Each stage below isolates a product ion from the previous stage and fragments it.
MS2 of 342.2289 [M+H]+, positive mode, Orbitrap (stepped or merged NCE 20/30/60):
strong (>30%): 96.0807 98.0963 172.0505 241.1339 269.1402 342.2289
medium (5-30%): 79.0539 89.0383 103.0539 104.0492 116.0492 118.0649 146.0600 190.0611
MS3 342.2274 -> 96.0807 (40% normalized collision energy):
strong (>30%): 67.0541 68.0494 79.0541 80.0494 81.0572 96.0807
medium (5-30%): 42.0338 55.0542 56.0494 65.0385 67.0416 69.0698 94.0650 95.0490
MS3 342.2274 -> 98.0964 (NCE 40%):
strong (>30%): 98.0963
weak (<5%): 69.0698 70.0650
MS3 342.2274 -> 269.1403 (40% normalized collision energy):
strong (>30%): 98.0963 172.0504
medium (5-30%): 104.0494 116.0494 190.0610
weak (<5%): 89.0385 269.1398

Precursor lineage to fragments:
C19H28N5O+ -(C13H18N4O)-> C6H10N+
C19H28N5O+ -(C13H16N4O)-> C6H12N+
C19H28N5O+ -(C4H11N)-> C15H17N4O+
1. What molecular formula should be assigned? C19H27N5O
2. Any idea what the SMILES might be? c1(-c2n[nH]nc2C(=O)N2CCC(CN(C)C(C)C)CC2)ccccc1
